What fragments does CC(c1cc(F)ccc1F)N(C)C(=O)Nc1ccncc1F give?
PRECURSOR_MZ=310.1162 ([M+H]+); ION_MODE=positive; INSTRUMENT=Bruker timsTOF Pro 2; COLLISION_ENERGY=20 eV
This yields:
# m/z (Th),INTENSITY,assignment
113.051,212,C5H6FN2+
114.035,40,
139.031,999,C6H4FN2O+
141.052,633,
172.094,408,
253.095,133,
310.117,627,C15H15F3N3O+
CCS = 169.6
